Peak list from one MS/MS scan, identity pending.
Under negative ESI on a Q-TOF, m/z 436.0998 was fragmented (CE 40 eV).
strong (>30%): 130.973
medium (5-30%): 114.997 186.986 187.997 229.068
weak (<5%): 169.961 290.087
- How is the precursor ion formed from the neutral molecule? [M+HCOO]-
- Molecular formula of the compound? C18H21N3O3S2
- Deduced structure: Cc1nnc(SCC(=O)NC2(c3ccc4c(c3)OCCO4)CCCC2)s1
